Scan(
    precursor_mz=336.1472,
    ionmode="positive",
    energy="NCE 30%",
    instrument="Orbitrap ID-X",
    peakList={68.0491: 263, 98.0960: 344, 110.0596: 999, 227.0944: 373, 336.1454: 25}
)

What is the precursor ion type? [M+H]+. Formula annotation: C17H22ClN3O2. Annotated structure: Cc1noc(C)c1CN1CCC(COc2ccncc2Cl)CC1.
